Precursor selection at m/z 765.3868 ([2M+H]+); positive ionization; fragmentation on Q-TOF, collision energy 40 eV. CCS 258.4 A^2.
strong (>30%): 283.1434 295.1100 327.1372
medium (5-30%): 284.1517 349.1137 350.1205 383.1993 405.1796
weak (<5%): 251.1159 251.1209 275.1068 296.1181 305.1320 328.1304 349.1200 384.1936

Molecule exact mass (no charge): 382.1904. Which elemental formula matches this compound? C19H27FN2O5. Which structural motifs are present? amide; alcohol; methoxy; carbamate; benzene ring; aryl fluoride. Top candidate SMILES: COC(C)(C(=O)NCC1(O)CN(C(=O)OC(C)(C)C)C1)c1ccccc1F.
